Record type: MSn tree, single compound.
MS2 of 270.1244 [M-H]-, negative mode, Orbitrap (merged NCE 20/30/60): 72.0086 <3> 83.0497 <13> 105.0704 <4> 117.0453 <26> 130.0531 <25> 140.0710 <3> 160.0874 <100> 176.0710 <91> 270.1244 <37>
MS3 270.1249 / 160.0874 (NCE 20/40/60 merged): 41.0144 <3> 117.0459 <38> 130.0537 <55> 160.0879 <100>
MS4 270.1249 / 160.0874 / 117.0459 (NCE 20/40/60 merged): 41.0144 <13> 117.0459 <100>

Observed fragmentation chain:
C15H16N3O2-, minus C6H6O2 gives C9H10N3-, minus C2H5N gives C7H5N2-
{"formula": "C15H17N3O2", "smiles": "C(=O)(C1=C(C)OCC1)N(C)Cc1nc2ccccc2[nH]1"}
